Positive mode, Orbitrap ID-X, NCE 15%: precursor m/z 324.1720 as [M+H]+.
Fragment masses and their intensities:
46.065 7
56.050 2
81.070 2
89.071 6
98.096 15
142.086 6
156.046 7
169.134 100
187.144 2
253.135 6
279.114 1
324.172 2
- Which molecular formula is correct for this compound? C16H22FN3O3
- Substructures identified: urea, carbamate, benzene ring, aryl fluoride
- Structure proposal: CCNC(=O)NC1CCCC(OC(=O)Nc2ccc(F)cc2)C1
- Identified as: 3-(3-Ethylureido)cyclohexyl (4-fluorophenyl)carbamate
